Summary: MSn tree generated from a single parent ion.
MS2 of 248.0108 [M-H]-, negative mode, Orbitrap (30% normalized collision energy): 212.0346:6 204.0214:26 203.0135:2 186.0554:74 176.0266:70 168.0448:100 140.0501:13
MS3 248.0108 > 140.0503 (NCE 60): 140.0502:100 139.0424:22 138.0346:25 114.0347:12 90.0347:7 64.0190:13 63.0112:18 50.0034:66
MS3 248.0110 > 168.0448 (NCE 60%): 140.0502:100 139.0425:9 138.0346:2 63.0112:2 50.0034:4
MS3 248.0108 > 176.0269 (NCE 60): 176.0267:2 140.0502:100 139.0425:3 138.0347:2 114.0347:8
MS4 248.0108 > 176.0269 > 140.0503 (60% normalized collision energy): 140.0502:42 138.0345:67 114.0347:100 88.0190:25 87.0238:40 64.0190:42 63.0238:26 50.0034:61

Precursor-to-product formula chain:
C12H7ClNO3- -(C2HClO3)-> C10H6N-
C12H7ClNO3- -(CHClO2)-> C11H6NO-
C12H7ClNO3- -(C2O3)-> C10H7ClN- -(ClH)-> C10H6N-
- Proposed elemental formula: C12H8ClNO3
- Compound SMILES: O=C(O)c1ccc(=O)n(-c2cccc(Cl)c2)c1
